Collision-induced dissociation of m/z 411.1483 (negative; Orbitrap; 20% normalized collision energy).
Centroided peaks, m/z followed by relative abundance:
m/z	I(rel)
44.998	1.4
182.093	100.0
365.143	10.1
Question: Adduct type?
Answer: [M+HCOO]-
Question: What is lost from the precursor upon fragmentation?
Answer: CH2O2 (formic acid from the adduct) to 365.143
Question: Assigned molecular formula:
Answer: C17H20F2N4O3
Question: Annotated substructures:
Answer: imide, urea, benzene ring, piperidine, aryl fluoride
Question: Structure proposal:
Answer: CC(NC(=O)N1CCC2(CC1)NC(=O)N(C)C2=O)c1cccc(F)c1F
